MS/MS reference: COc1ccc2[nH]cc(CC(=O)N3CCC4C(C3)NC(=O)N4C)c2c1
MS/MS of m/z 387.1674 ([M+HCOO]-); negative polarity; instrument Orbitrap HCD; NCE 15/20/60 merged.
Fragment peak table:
44.998 20
144.046 31
154.099 12
341.161 100
